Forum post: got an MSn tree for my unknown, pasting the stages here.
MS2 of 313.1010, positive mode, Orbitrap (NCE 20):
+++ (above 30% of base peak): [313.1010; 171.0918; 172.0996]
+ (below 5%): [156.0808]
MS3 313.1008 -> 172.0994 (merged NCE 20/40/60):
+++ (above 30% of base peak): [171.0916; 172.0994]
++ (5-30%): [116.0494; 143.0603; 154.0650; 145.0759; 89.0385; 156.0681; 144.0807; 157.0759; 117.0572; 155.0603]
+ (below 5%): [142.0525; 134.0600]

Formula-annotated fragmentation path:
C17H17N2O2S+ -(C6H5O2S)-> C11H12N2+
Adduct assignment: [M+H]+. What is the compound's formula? C17H16N2O2S. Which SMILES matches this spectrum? Nc1cccc2c1c1c(n2S(=O)(=O)c2ccccc2)CCC1.
